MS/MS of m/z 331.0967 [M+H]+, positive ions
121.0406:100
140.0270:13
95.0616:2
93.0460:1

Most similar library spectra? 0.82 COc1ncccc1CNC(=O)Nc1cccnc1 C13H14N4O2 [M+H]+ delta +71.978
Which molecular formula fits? C16H15ClN4O2
Major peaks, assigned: 140.0270 C7H7ClN+
Predicted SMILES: O=C(Nc1ccncc1)NC1CCN(c2ccccc2Cl)C1=O
So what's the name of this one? 3-[1-(2-chlorophenyl)-2-oxopyrrolidin-3-yl]-1-(pyridin-4-yl)urea
Instrument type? Bruker timsTOF Pro 2
Energy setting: 40 eV
Collision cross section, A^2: 179.2
